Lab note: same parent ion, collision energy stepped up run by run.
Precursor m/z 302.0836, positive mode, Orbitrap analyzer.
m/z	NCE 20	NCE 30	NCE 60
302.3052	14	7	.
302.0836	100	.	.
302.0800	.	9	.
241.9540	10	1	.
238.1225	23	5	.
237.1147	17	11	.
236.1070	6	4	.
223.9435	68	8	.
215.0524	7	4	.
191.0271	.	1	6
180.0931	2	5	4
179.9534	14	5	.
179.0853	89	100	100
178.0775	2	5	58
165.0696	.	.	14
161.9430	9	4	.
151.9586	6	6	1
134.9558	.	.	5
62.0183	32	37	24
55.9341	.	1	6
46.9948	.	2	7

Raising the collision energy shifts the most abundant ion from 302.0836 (C16H16NO3S+) to 179.0853 (C14H11+).
{"adduct": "[M+H]+", "fragments": "238.1225 C16H16NO+; 237.1147 C16H15NO+; 179.0853 C14H11+; 178.0775 C14H10+; 165.0696 C13H9+", "formula": "C16H15NO3S", "smiles": "CNC(=O)C1c2ccccc2-c2ccccc2CS1(=O)=O"}
